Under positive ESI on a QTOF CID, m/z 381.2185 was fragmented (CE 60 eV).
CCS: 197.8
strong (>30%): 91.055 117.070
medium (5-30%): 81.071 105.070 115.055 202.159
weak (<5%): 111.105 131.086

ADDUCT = [M+H]+
NEUTRAL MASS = 380.2100
PRECURSOR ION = C23H29N2O3+
FRAGMENTS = 202.159 C14H20N+; 117.070 C9H9+; 105.070 C8H9+; 91.055 C7H7+; 81.071 C6H9+
DIAGNOSTIC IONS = 91.055 = benzyl/tropylium
FORMULA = C23H28N2O3
RDBE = 11
GROUPS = carboxylic acid, amide, tertiary amine, benzene ring, piperidine
NAME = 4-{[2-(3-methyl-3-phenylpiperidin-1-yl)propanamido]methyl}benzoic acid
SMILES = CC(C(=O)NCc1ccc(C(=O)O)cc1)N1CCCC(C)(c2ccccc2)C1
